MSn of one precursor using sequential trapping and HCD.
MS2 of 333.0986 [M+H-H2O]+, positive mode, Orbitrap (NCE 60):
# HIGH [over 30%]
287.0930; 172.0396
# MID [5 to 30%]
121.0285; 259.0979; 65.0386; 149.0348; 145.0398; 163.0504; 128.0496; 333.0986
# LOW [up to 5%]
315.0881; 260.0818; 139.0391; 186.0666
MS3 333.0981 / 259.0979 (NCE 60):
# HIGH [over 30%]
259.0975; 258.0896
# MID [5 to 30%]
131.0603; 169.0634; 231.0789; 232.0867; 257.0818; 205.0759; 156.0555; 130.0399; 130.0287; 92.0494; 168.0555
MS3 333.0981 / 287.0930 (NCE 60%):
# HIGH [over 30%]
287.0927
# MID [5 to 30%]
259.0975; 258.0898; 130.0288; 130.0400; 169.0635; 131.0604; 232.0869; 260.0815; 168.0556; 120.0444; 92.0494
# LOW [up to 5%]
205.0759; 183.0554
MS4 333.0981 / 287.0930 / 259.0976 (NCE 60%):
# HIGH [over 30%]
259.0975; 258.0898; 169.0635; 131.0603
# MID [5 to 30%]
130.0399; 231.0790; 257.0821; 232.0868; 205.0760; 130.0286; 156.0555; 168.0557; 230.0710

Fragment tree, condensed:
C18H13N4O3+, minus C2H2O3 gives C16H11N4+
C18H13N4O3+, minus CH2O2 gives C17H11N4O+, minus CO gives C16H11N4+
Question: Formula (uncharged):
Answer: C18H14N4O4
Question: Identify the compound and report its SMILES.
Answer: O=C(O)c1cccc(Nc2ccnc(Nc3ccccc3C(=O)O)n2)c1
